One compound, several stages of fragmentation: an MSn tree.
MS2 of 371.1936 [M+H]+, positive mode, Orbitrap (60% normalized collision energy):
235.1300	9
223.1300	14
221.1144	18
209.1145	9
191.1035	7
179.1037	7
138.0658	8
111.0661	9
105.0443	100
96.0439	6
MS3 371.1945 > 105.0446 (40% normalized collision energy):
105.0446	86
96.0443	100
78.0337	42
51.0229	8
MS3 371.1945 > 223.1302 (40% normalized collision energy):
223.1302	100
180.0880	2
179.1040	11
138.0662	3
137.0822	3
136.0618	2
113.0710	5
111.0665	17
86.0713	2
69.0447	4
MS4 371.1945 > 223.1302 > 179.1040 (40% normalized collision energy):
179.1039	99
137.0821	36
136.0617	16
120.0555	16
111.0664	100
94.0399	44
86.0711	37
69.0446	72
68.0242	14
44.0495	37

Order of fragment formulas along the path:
C17H23N8O2+ -(C11H18N6O2)-> C6H5N2+
C17H23N8O2+ -(C8H8N2O)-> C9H15N6O+ -(C2H4O)-> C7H11N6+
formula: C17H22N8O2
smiles: C1CN(c2nc(NN=Cc3ccccn3)nc(N3CCOCC3)n2)CCO1
